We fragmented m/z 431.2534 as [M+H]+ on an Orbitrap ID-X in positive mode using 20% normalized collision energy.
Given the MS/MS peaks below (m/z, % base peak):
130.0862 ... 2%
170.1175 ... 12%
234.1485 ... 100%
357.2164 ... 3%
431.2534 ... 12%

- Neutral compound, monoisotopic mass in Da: 430.2468
- Write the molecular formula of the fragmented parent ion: C24H35N2O5+
- Annotated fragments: 357.2164 C21H29N2O3+, 234.1485 C14H20NO2+, 170.1175 C9H16NO2+
- m/z 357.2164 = C21H29N2O3+
- what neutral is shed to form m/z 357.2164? C3H6O2
- Empirical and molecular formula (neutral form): C24H34N2O5
- Ring/double-bond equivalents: 9
- Chemical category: Carboxylic acids and derivatives / Amino acids, peptides, and analogues
- Can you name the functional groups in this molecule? carboxylic acid; ester; amide; secondary amine; benzene ring; pyrrolidine
- Give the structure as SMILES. CCOC(=O)C(CCc1ccccc1)NC(C)C(=O)N1C(C(=O)O)CC2CCCCC21
- Give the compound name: trandolapril
